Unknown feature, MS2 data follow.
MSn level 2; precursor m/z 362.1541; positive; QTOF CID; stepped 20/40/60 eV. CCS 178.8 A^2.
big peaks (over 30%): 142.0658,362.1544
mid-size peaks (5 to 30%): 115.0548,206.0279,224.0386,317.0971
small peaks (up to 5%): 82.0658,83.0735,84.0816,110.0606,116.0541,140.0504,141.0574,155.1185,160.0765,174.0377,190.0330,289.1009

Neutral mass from [M+H]+: 362.1541 - 1.0073 = 361.1468 Da.
77 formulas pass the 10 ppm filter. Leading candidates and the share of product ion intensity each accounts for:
C16H17F2N7O +1.5 ppm, 92%
C9H25FN7O3PS +1.9 ppm, 93%
C18H23N3O3S +2.2 ppm, 96%
C12H24N7O2PS +5.1 ppm, 83%
The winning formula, C18H23N3O3S, shows a +2.2 ppm deviation and RDBE 9.
Peak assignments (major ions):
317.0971 C16H17N2O3S+, loss of dimethylamine or ethylamine (C2H7N)
206.0279 C10H8NO2S+, loss of C8H16N2O
142.0658 C10H8N+, loss of C8H16N2O3S
Assign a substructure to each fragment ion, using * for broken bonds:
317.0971 *C(=O)C1CCCN(S(=O)(=O)c2cccc3cc(C)cnc23)C1
206.0279 *S(=O)(=O)c1cccc2cc(C)cnc12
142.0658 *c1cccc2cc(C)cnc12
The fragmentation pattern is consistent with Cc1cnc2c(S(=O)(=O)N3CCCC(C(=O)N(C)C)C3)cccc2c1, formula C18H23N3O3S.
